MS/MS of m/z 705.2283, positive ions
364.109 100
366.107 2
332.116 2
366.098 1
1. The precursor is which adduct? [2M+Na]+
2. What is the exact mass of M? 341.1198
3. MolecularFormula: C18H19N3O2S
4. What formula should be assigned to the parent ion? C36H38N6NaO4S2+
5. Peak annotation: 364.109 C18H19N3NaO2S+
6. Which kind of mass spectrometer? Bruker timsTOF Pro 2
7. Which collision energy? 40 eV
8. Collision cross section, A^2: 253.7
